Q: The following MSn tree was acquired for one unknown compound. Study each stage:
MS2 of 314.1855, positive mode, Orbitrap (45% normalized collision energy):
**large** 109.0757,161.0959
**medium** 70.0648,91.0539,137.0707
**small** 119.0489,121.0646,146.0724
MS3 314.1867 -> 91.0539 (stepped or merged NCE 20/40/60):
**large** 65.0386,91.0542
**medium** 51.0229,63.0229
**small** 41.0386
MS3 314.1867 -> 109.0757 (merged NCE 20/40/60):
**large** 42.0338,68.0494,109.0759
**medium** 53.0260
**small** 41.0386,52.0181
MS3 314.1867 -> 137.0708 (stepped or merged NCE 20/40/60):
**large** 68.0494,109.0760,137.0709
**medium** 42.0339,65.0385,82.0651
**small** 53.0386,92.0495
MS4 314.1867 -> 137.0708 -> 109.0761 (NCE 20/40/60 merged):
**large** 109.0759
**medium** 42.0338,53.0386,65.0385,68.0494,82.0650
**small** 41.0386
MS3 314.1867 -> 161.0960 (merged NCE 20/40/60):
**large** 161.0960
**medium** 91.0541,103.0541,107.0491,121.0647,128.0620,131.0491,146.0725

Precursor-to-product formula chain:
C18H24N3O2+ -(C11H17N3O2)-> C7H7+
C18H24N3O2+ -(C12H15NO2)-> C6H9N2+
C18H24N3O2+ -(C11H15NO)-> C7H9N2O+ -(CO)-> C6H9N2+
C18H24N3O2+ -(C7H11N3O)-> C11H13O+
Adduct: [M+H]+
Formula: C18H23N3O2
Smiles: COc1ccc(C2CCCN2C(=O)Cc2c(C)n[nH]c2C)cc1
